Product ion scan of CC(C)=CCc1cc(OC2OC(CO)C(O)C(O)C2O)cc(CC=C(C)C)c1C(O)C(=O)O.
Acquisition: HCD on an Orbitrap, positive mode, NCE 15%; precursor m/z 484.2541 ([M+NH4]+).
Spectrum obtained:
strong (>30%): 287.1646
medium (5-30%): 180.0866 484.2521
weak (<5%): 249.1121
